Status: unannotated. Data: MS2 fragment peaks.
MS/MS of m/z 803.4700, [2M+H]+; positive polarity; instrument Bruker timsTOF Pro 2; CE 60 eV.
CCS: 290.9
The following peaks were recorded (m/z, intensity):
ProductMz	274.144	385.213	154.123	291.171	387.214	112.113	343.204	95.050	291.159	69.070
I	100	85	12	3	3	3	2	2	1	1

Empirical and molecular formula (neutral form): C22H31N3O4
Structure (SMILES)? CC1CCCC(C)N1C(=O)COc1ccc(C(=O)NC2(CC(N)=O)CCC2)cc1
